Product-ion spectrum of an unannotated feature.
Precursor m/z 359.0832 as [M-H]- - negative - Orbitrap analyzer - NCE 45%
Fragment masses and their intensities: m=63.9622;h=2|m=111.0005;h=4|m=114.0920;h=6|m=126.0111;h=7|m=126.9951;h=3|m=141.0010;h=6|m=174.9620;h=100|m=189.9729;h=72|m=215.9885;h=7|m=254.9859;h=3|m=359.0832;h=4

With [M-H]- as the ion type, we get M = 359.0832 + 1.0073 = 360.0905.
formula_candidates=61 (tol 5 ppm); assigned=C15H21ClN2O4S; error=-1.6 ppm; rdbe=6
Fragment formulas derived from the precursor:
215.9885 C8H7ClNO2S-, loss of C7H13NO2
189.9729 C6H5ClNO2S-, loss of C9H15NO2
174.9620 C6H4ClO2S-, loss of C9H16N2O2
141.0010 C6H5O2S-, loss of C9H15ClN2O2
114.0920 C6H12NO-, loss of C9H8ClNO3S
111.0005 C6H4Cl-, loss of C9H16N2O4S
Structural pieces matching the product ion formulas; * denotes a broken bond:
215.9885 *C(C)NS(=O)(=O)c1ccc(Cl)cc1
189.9729 *NS(=O)(=O)c1ccc(Cl)cc1
174.9620 *S(=O)(=O)c1ccc(Cl)cc1
141.0010 *c1ccc(S(*)(=O)=O)cc1
Correct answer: CC(NS(=O)(=O)c1ccc(Cl)cc1)C(=O)NCC1(O)CCCC1 with formula C15H21ClN2O4S
